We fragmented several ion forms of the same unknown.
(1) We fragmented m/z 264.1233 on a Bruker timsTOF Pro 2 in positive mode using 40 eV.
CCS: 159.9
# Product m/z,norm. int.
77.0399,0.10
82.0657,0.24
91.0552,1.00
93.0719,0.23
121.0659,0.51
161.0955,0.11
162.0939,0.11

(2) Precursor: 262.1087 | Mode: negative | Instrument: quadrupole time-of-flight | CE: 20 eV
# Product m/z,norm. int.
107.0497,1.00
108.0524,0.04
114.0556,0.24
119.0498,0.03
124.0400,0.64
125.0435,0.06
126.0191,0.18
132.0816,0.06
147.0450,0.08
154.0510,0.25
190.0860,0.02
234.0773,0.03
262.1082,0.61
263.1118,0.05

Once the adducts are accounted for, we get 263.1160 from 264.1233 as [M+H]+; 263.1160 from 262.1087 as [M-H]-.
1. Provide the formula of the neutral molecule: C14H17NO4
2. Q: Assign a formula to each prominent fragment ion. from the [M-H]- precursor, 154.0510 C7H8NO3-; 126.0191 C5H4NO3-; 124.0400 C6H6NO2-; 114.0556 C5H8NO2-; 107.0497 C7H7O-
3. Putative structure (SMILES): Cc1ccccc1OCC(=O)NC1(C(=O)O)CCC1
4. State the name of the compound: 1-[2-(2-methylphenoxy)acetamido]cyclobutane-1-carboxylic acid
